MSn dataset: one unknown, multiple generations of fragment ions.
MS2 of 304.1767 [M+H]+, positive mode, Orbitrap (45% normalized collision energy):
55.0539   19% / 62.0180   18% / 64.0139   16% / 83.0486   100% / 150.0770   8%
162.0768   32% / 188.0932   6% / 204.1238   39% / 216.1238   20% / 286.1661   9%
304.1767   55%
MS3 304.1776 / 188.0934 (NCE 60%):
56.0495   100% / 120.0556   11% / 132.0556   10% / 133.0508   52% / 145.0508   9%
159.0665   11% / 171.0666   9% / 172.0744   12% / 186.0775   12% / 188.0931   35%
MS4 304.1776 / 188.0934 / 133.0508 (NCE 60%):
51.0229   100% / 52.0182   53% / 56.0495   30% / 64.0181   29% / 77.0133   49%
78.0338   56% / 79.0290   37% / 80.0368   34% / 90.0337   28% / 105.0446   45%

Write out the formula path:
C15H22N5O2+, minus C6H12O2 gives C9H10N5+, minus C3H5N gives C6H5N4+
Empirical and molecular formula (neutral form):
C15H21N5O2
What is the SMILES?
Cn1ncc2c(N3CC(C)(C)OC4(CCOC4)C3)ncnc21
